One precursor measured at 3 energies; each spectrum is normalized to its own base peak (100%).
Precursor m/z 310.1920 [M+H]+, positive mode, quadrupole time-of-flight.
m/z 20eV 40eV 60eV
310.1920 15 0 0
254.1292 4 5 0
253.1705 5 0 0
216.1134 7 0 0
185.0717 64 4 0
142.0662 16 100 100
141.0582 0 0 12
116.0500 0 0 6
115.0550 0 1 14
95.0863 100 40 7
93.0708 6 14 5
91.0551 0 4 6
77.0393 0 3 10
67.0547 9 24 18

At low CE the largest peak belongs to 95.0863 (C7H11+); by high CE, 142.0662 (C10H8N+) is largest.
Question: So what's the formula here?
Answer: C19H23N3O
Question: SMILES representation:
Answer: CN(C(=O)NCc1cccc2cccnc12)C(C1CC1)C1CC1
